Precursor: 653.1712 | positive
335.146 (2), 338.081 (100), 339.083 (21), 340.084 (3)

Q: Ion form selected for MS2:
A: [2M+Na]+
Q: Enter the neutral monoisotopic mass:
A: 315.0907
Q: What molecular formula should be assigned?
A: C17H14FNO4
Q: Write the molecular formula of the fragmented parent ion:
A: C34H28F2N2NaO8+
Q: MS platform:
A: Bruker timsTOF Pro 2
Q: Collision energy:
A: stepped 20/40/60 eV
Q: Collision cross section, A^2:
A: 243.5
